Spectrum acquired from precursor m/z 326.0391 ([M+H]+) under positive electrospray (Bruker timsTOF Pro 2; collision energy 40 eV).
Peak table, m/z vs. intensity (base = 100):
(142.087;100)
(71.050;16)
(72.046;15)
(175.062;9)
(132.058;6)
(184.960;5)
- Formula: C14H16BrNO3
- Which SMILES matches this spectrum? O=C(C1CCCO1)N1CCOc2cc(Br)ccc2C1
